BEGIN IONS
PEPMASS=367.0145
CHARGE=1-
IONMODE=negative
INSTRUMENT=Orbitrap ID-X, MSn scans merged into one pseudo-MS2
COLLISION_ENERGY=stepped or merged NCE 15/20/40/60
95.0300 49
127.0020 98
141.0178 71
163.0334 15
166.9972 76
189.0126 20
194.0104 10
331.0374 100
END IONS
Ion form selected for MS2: [M+Cl]-
Molecular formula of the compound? C16H13FN2OS2
Report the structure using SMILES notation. Cc1nc2cc(NC(=O)CSc3ccc(F)cc3)ccc2s1
